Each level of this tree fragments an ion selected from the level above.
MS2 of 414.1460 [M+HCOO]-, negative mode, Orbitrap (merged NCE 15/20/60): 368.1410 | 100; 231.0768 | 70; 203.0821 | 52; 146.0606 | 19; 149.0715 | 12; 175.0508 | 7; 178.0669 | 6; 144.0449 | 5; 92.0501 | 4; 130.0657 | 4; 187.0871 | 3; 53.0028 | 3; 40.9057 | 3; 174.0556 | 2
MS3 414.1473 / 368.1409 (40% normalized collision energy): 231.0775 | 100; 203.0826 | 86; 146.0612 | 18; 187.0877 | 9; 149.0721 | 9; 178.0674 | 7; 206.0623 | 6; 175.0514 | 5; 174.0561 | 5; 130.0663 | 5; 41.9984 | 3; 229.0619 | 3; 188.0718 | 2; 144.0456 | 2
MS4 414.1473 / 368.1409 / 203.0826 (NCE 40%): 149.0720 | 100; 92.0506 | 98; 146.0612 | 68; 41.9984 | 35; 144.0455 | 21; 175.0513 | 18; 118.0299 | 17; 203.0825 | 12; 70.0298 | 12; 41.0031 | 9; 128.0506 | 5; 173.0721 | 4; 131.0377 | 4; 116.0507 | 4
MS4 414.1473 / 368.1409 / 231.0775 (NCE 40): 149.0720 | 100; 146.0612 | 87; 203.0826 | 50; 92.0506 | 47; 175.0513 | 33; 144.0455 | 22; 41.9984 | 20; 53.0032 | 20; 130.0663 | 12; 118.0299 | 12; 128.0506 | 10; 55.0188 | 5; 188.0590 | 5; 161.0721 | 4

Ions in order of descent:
C21H21FN3O5-, minus CH2O2 gives C20H19FN3O3-, minus C9H8FNO gives C11H11N2O2-
C21H21FN3O5-, minus CH2O2 gives C20H19FN3O3-, minus C8H8FN gives C12H11N2O3-
formula	C20H20FN3O3
smiles	CNC(=O)c1cccc(NC(=O)C2CC(=O)N(c3ccc(F)c(C)c3)C2)c1
